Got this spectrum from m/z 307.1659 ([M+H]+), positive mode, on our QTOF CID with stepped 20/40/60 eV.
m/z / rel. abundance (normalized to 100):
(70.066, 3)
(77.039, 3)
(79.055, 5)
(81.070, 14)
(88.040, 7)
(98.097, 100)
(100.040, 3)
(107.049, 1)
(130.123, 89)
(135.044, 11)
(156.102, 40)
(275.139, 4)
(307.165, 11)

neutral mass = 306.1580
precursor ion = C16H23N2O4+
fragments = 275.139 C15H19N2O3+; 156.102 C8H14NO2+; 135.044 C8H7O2+; 130.123 C7H16NO+; 100.040 C4H6NO2+; 98.097 C6H12N+; 81.070 C6H9+; 79.055 C6H7+
neutral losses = CH4O (methanol) to 275.139
diagnostic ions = 77.039 = phenyl
formula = C16H22N2O4
rdbe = 7
groups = carboxylic acid; methoxy; urea; benzene ring; piperidine
smiles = COC1CCC(C)N(C(=O)NCc2cccc(C(=O)O)c2)C1
